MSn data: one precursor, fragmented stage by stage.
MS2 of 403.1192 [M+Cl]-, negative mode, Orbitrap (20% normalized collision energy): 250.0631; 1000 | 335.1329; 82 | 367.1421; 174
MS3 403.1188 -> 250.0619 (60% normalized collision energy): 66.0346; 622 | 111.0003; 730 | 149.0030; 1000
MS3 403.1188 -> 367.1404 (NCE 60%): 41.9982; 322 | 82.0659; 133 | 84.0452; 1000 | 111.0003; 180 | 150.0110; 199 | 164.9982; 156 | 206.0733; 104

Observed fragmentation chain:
C18H25Cl2N2O4- -(ClH)-> C18H24ClN2O4-
What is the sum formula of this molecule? C18H25ClN2O4
Can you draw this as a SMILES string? COC(=O)CCCNC(=O)C(CC(C)C)NC(=O)c1ccc(Cl)cc1
